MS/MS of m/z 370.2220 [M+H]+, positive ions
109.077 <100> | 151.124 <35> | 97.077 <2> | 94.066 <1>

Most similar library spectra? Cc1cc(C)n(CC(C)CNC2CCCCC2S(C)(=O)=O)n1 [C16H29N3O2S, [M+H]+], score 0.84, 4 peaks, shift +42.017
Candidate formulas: C14H32ClN5O4 (+1.2 ppm), C18H26F3N5 (+1.9 ppm), C17H30F3NO4 (+5.5 ppm), C13H29F2N7OS (+6.7 ppm), C19H32ClN3O2 (-9.7 ppm); 34 CHNOPSFCl formulas within 10 ppm
Formula: C18H26F3N5
Assign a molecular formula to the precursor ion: C18H27F3N5+
Major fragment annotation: 151.124 C9H15N2+; 109.077 C6H9N2+
Propose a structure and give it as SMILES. CCCn1nc(C)c(CNCC2CCc3nc(C(F)(F)F)cn3C2)c1C
Instrument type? Bruker timsTOF Pro 2
Which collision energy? 60 eV
Collision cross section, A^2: 175.8
